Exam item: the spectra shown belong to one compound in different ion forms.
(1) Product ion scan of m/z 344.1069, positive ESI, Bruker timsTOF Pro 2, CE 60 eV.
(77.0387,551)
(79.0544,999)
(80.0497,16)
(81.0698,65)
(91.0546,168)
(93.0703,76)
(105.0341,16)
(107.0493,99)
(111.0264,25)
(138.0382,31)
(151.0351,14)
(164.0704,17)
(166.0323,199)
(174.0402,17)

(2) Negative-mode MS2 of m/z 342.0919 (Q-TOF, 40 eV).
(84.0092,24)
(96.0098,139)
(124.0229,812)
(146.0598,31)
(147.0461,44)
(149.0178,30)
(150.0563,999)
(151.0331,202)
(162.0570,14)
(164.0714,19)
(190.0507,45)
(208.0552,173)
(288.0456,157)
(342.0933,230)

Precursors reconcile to 343.0996 from 344.1069 as [M+H]+, 343.0992 from 342.0919 as [M-H]-.
Formula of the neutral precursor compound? C17H17N3O3S. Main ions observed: from the [M-H]- precursor, 288.0456 C13H10N3O3S-, 208.0552 C9H10N3OS-, 151.0331 C7H7N2S-, 150.0563 C8H8NO2-, 124.0229 C6H6NS-. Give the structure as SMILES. Cc1sc(NC(=O)CN2C(=O)C3CC=CCC3C2=O)c(C#N)c1C.
